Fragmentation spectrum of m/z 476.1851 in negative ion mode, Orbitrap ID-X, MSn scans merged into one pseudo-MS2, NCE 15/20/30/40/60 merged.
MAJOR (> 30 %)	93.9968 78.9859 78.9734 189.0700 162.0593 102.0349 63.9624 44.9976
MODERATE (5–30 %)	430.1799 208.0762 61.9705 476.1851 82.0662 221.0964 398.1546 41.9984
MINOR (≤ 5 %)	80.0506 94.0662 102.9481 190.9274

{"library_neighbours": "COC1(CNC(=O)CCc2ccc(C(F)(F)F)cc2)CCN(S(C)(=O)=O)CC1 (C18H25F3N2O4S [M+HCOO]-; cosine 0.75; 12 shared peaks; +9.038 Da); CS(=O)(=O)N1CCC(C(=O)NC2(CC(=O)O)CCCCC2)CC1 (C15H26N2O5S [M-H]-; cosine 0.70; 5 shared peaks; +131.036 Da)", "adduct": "[M+HCOO]-", "formula": "C22H29N3O4S", "fragments": "189.0700 C7H13N2O2S-, 162.0593 C6H12NO2S-, 93.9968 CH4NO2S-, 78.9859 CH3O2S-, 78.9734 HNO2S-", "smiles": "COC1(CNC(=O)NC(c2ccccc2)c2ccccc2)CCN(S(C)(=O)=O)CC1"}
